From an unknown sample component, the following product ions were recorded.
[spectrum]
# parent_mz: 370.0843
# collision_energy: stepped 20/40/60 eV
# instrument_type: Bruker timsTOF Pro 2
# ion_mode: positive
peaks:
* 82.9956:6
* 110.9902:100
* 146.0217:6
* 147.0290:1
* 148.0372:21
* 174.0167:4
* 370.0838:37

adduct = [M+H]+
formula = C16H14F3N3O2S
smiles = O=C(c1ccsc1)N1CCN(C(=O)c2ccncc2C(F)(F)F)CC1
